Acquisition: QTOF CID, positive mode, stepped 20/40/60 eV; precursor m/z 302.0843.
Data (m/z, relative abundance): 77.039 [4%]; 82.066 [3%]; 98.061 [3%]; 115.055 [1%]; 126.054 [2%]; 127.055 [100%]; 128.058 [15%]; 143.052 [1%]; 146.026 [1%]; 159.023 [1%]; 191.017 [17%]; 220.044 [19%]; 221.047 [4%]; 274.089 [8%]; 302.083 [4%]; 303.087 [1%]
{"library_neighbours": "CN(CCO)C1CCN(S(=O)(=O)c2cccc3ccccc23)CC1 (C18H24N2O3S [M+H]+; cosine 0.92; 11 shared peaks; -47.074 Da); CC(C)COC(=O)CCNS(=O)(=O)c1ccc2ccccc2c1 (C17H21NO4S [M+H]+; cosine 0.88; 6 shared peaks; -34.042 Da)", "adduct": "[M+H-NH3]+", "formula": "C16H18N2O3S", "fragments": "220.044 C11H10NO2S+; 191.017 C10H7O2S+; 127.055 C10H7+", "rdbe": "9", "name": "1-(naphthalene-1-sulfonyl)piperidine-4-carboxamide", "smiles": "NC(=O)C1CCN(S(=O)(=O)c2cccc3ccccc23)CC1"}
